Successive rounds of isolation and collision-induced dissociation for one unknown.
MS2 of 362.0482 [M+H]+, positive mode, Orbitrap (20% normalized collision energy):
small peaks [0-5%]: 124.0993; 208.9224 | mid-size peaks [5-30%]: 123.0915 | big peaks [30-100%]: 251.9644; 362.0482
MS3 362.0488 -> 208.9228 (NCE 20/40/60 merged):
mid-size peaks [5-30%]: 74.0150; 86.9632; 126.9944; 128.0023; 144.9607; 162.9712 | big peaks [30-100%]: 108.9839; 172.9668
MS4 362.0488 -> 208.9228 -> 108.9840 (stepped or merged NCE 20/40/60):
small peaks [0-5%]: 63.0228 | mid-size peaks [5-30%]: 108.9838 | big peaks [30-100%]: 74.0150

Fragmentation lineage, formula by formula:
C14H18Cl2N3O2S+ -(C8H15N3)-> C6H3Cl2O2S+ -(ClHO2S)-> C6H2Cl+
{"formula": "C14H17Cl2N3O2S", "smiles": "N(C)(Cc1cnn(CC)c1C)S(=O)(=O)c1cc(Cl)ccc1Cl"}
